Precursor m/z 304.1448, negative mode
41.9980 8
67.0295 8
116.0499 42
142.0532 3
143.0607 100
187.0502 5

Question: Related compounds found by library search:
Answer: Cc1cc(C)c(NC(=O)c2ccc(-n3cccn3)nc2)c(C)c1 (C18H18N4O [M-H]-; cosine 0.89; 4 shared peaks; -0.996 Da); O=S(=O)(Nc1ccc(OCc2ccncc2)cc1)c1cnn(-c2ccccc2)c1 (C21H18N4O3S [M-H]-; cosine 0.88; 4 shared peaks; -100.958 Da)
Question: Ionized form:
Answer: [M-H]-
Question: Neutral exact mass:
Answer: 305.1528
Question: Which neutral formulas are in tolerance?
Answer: C11H20F5N3O (-1.9 ppm), C19H19N3O (-2.4 ppm), C8H21F2N5O5 (+3.3 ppm), C11H21ClFN7 (-3.4 ppm), C13H24ClN3O3 (+4.8 ppm); 10 CHNOPSFCl formulas within 5 ppm
Question: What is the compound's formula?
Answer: C19H19N3O
Question: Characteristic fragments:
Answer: 41.9980 = cyanate
Question: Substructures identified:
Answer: amide, benzene ring, pyrazole
Question: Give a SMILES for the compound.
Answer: CC(C)c1cccc(NC(=O)c2ccc(-n3cccn3)cc2)c1
Question: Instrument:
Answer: Orbitrap ID-X
Question: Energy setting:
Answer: 60% (normalized)
